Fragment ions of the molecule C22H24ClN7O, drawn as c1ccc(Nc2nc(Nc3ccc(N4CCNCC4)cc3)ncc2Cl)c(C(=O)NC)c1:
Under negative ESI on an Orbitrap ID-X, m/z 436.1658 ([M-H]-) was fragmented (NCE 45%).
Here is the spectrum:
MZ	I
100.9910	95
131.0486	33
132.0692	22
157.0643	48
174.0668	40
176.1188	34
198.0667	26
201.1140	999
216.1247	21
223.0618	21
234.0430	20
259.0381	45
317.1270	155
379.1422	41
400.1870	44
405.1215	137
436.1634	143
